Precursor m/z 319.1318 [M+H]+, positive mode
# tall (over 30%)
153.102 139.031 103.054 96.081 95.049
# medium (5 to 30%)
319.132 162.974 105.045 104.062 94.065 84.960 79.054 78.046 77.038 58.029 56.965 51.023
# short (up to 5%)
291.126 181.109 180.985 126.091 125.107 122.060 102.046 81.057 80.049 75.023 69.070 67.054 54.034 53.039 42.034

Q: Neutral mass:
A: 318.1247
Q: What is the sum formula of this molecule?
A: C16H19ClN4O
Q: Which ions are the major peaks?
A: 139.031 C8H8Cl+; 103.054 C8H7+; 96.081 C6H10N+
Q: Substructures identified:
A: amide, benzene ring, aryl chloride
Q: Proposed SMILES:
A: CC(c1ccc(Cl)cc1)N(C)C(=O)C1CCc2n[nH]nc2C1
Q: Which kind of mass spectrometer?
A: Orbitrap ID-X, MSn scans merged into one pseudo-MS2
Q: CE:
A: stepped or merged NCE 20/30/40/60
